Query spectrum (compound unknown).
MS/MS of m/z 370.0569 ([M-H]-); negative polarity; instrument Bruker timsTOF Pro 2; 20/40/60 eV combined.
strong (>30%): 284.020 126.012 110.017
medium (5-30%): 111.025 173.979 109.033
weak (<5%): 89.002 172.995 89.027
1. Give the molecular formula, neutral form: C16H15F2NO5S
2. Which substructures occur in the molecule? carboxylic acid, aniline nitrogen, sulfonamide, benzene ring, aryl fluoride
3. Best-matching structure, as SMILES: O=C(O)CCCOc1ccc(S(=O)(=O)Nc2ccccc2F)cc1F
4. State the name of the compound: 4-{2-fluoro-4-[(2-fluorophenyl)sulfamoyl]phenoxy}butanoic acid
